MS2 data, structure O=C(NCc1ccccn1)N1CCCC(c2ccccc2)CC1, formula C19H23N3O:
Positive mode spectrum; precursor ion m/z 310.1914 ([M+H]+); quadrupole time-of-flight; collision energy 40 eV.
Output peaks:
strong (>30%): 92.0506 135.0560 176.1442
medium (5-30%): 91.0552 105.0708 117.0707 131.0863
weak (<5%): 146.0976
CCS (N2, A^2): 176.8
